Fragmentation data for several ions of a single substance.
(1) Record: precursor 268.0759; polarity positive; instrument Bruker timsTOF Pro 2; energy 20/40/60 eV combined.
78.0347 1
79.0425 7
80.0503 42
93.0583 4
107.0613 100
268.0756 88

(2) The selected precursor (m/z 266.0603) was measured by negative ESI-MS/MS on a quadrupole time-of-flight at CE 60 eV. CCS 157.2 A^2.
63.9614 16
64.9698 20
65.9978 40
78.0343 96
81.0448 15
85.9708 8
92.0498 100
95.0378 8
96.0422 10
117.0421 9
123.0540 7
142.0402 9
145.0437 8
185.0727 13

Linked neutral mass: 267.0686 from 268.0759 as [M+H]+; 267.0676 from 266.0603 as [M-H]-
{"formula": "C11H13N3O3S", "fragments": "from the [M-H]- precursor, 95.0378 C5H5NO-; 92.0498 C6H6N-; 78.0343 C5H4N-; 64.9698 HO2S-; 63.9614 O2S-", "smiles": "Cc1noc(C)c1S(=O)(=O)NCc1ccncc1"}
